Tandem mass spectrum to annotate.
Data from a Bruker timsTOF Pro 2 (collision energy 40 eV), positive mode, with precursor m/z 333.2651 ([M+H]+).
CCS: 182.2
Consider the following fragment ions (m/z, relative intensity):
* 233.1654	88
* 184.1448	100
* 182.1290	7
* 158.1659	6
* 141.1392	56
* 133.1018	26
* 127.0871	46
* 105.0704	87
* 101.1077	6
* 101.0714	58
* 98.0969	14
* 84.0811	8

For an [M+H]+ ion, the uncharged species has mass 333.2651 - 1.0073 = 332.2578 Da.
Searched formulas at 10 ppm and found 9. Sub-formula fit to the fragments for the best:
C19H32N4O +0.6 ppm, 100%
C16H33FN4O2 -2.8 ppm, 59%
C16H36N4OS -9.5 ppm, 59%
Fragment-based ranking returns C19H32N4O; error = +0.6 ppm, RDBE = 6.
Main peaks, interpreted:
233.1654 C14H21N2O+, loss of C5H12N2
184.1448 C9H18N3O+, loss of C10H15N
141.1392 C8H17N2+, loss of C11H16N2O
105.0704 C8H9+, loss of C11H24N4O
101.0714 C4H9N2O+, loss of C15H24N2
Explained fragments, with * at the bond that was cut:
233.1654 *CC(C)NC(=O)NCC(C)c1cccc(C)c1
184.1448 *C(=O)NC(C)CN1CCN(C)CC1
141.1392 *C(C)CN1CCN(C)CC1
Identified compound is 1-[2-(3-methylphenyl)propyl]-3-[1-(4-methylpiperazin-1-yl)propan-2-yl]urea; C19H32N4O; Cc1cccc(C(C)CNC(=O)NC(C)CN2CCN(C)CC2)c1
